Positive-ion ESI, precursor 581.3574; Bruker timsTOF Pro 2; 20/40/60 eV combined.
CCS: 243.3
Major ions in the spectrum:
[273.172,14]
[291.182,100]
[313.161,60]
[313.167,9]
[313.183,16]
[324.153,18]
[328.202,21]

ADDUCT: [2M+H]+
NEUTRAL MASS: 290.1743
PRECURSOR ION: C30H45N8O4+
FRAGMENTS: 291.182 C15H23N4O2+, 273.172 C15H21N4O+
FORMULA: C15H22N4O2
RDBE: 7
GROUPS: amide, secondary amine, pyrrolidine, pyrazole
SMILES: Cn1nc(CNC(=O)C23CNCC2COC3)cc1C1CC1
